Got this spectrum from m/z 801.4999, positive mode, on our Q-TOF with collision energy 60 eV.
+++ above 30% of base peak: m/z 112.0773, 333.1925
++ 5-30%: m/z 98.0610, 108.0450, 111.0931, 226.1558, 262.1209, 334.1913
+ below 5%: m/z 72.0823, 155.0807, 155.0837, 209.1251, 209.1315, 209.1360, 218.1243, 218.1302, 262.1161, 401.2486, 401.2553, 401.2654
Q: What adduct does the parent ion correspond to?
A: [2M+H]+
Q: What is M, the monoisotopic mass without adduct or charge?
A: 400.2474
Q: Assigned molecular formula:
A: C22H32N4O3
Q: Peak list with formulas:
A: 401.2553 C22H33N4O3+; 333.1925 C17H25N4O3+; 226.1558 C11H20N3O2+; 218.1302 C12H16N3O+; 112.0773 C6H10NO+; 111.0931 C6H11N2+; 108.0450 C6H6NO+; 98.0610 C5H8NO+
Q: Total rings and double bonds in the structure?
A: 9
Q: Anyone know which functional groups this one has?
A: amide, urea, pyridine, piperidine, pyrrolidine
Q: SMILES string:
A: C(=O)(NCc1ccc(OC2CCCC2)nc1)C1CCN(C(=O)N2CCCC2)CC1
